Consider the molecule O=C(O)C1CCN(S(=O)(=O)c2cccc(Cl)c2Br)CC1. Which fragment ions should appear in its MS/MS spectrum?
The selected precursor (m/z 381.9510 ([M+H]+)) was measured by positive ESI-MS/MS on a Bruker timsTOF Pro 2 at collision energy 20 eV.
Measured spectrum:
[98.059, 3] C5H8NO+; [111.067, 5] C6H9NO+; [128.072, 10]; [281.899, 35] C7H6BrClNO2S+; [335.949, 46]; [336.947, 11]; [337.943, 100]; [339.935, 25] C10H12BrClNO3S+; [363.940, 32] C12H12BrClNO3S+; [367.933, 8] C11H12BrClNO4S+; [368.938, 6] C11H13BrClNO4S+; [381.948, 7] C12H14BrClNO4S+
Collision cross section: 165.4
